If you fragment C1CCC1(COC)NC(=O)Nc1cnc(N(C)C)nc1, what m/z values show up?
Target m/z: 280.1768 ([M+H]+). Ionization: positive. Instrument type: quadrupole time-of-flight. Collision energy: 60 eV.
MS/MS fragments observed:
68.038:3 94.041:3 95.024:3 95.048:12 96.056:32 110.072:3 121.028:27 122.035:100 123.067:13 124.075:19 136.051:4 137.046:2 149.046:26 150.054:42 163.062:27 165.078:28
